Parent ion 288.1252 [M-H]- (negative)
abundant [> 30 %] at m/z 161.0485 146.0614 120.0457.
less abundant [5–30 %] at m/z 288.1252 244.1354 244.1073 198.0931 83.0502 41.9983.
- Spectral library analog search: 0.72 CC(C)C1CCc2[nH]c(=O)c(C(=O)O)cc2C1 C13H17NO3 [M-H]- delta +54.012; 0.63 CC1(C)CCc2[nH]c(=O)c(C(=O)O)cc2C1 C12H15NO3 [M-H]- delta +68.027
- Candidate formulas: C17H15N5 (-0.9 ppm), C14H24FNS2 (-3.3 ppm), C16H19NO4 (+3.7 ppm); 12 CHNOPSFCl formulas within 5 ppm
- Which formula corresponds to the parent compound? C16H19NO4
- Loss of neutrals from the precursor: CO2 (carbon dioxide) to 244.1354
- Enter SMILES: CCOC1CC2(C1)CC2NC(=O)c1cccc(C(=O)O)c1
- Instrument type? Orbitrap ID-X
- Energy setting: NCE 30%
